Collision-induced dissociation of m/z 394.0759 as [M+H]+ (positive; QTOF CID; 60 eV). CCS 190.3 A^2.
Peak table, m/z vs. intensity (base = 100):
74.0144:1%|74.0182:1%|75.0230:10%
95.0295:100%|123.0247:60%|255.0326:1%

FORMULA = C21H13ClFN3O2
GROUPS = amide, benzene ring, aryl fluoride, aryl chloride
SMILES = c1ccc2nc(O)c(-c3cc(Cl)ccc3NC(=O)c3cccc(F)c3)nc2c1
